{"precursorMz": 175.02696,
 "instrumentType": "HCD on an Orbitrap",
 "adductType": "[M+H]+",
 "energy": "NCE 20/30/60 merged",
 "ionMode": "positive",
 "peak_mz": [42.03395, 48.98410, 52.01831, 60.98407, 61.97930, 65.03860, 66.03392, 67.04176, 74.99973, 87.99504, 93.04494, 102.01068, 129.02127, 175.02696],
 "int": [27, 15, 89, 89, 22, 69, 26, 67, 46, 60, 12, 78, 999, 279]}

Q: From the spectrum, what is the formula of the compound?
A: C6H7ClN2O2
Q: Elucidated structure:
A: n1(CC(=O)O)ncc(Cl)c1C
